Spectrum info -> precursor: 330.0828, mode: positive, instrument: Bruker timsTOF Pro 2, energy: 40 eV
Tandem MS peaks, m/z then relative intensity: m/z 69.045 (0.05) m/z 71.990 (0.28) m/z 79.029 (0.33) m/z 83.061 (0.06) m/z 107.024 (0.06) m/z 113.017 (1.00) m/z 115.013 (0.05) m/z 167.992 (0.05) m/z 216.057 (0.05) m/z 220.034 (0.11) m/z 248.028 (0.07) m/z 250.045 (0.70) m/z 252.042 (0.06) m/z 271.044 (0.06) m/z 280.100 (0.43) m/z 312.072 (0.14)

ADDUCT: [M+H]+
FORMULA: C15H12FN5OS
SMILES: c1(C(=O)Nc2cc(F)ccc2Sc2nccn2C)cnccn1
NAME: N-{5-fluoro-2-[(1-methyl-1H-imidazol-2-yl)sulfanyl]phenyl}pyrazine-2-carboxamide
